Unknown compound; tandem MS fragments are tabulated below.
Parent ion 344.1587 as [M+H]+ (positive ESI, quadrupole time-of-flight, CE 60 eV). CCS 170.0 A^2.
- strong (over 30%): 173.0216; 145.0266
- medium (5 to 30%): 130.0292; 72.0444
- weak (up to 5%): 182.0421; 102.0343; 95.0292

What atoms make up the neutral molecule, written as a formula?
C16H20F3N3O2
Enter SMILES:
O=C(NC1CCN(C(=O)c2ccccc2C(F)(F)F)CC1)N(C)C
